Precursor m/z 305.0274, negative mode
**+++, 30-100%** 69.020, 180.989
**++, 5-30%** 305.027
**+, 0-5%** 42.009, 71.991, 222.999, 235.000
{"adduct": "[M-H]-", "neutral_mass": "306.0358", "formula": "C11H10N6OS2", "precursor_ion": "C11H9N6OS2-", "smiles": "O=C(CCn1cnnn1)Nc1nc(-c2cccs2)cs1", "instrument": "Orbitrap ID-X", "collision_energy": "NCE 30"}
